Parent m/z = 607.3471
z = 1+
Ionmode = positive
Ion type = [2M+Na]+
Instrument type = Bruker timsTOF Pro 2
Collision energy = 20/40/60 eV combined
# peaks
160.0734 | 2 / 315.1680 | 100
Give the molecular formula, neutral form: C16H24N2O3. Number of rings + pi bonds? 6. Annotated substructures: alcohol, methoxy, urea, benzene ring. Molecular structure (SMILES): COC1CCCCC1NC(=O)NC(CO)c1ccccc1.
